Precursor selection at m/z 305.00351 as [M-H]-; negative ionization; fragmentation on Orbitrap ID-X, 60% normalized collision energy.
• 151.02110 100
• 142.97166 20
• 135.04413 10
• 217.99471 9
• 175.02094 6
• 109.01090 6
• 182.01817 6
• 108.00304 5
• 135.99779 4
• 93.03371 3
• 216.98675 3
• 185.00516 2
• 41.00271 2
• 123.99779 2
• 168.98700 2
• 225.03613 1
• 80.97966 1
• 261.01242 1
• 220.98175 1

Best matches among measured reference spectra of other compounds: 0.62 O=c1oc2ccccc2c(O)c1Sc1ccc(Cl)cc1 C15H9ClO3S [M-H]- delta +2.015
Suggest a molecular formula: C15H11ClO3S
Any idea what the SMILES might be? CC(=O)c1ccc(Sc2ccc(Cl)cc2C(=O)O)cc1
Structure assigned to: 2-[(4-acetylphenyl)sulfanyl]-5-chlorobenzoic acid
